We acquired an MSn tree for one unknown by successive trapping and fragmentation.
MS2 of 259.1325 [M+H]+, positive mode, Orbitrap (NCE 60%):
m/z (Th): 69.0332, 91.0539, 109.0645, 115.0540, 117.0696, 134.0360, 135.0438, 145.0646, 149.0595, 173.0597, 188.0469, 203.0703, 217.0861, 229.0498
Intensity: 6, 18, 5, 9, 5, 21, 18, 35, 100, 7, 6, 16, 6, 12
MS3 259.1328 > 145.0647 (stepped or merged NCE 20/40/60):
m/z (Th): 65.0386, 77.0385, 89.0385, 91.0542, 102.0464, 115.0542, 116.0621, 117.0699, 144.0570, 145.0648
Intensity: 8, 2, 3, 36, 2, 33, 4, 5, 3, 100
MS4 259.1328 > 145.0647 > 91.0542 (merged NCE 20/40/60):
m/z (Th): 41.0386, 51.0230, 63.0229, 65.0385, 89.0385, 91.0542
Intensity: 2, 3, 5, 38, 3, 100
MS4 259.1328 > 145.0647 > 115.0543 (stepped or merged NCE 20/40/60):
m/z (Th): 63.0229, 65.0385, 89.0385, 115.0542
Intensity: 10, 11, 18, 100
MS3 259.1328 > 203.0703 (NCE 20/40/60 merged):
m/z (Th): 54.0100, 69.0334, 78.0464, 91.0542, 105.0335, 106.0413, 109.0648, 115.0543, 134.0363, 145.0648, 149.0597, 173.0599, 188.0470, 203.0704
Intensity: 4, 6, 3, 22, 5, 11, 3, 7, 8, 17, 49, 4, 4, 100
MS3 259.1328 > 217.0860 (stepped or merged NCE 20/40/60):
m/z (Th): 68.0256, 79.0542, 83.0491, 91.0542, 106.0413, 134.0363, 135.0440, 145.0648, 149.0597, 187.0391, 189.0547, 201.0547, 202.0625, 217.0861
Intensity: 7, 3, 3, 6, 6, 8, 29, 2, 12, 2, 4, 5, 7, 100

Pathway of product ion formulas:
C16H19O3+ -(C6H10O2)-> C10H9O+ -(C3H2O)-> C7H7+
C16H19O3+ -(C6H10O2)-> C10H9O+ -(CH2O)-> C9H7+
C16H19O3+ -(C4H8)-> C12H11O3+
C16H19O3+ -(C3H6)-> C13H13O3+
Q: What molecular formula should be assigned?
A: C16H18O3
Q: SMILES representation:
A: C=CC(C)(C)c1c(OC)oc2cccc(C)c2c1=O
